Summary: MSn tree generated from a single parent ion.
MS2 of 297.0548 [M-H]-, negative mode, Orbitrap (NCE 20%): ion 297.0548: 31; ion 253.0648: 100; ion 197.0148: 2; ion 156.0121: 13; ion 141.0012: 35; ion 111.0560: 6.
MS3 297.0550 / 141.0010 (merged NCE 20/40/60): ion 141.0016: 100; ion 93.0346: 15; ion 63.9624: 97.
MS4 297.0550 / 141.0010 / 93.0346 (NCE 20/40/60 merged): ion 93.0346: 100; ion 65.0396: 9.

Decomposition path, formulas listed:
C12H13N2O5S-, minus C6H8N2O3 gives C6H5O2S-, minus OS gives C6H5O-
Formula	C12H14N2O5S
Smiles	O=C(CNS(=O)(=O)c1ccc(C(=O)O)cc1)NC1CC1
Name	4-{[(cyclopropylcarbamoyl)methyl]sulfamoyl}benzoic acid
